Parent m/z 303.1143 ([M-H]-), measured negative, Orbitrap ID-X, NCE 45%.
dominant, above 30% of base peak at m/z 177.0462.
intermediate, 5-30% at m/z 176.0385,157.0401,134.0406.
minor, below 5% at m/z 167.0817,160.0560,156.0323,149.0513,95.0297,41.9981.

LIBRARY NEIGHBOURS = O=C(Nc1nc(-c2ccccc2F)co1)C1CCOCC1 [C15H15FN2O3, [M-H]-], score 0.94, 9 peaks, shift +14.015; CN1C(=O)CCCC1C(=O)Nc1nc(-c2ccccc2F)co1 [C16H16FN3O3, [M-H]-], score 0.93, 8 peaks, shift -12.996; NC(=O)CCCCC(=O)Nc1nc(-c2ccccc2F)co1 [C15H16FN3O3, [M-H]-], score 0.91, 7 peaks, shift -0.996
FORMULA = C16H17FN2O3
PRECURSOR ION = C16H16FN2O3-
FRAGMENTS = 157.0401 C9H5N2O-; 156.0323 C9H4N2O-; 134.0406 C8H5FN-
DIAGNOSTIC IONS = 41.9981 = cyanate
SMILES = CC1CC(C(=O)Nc2nc(-c3ccccc3F)co2)CCO1
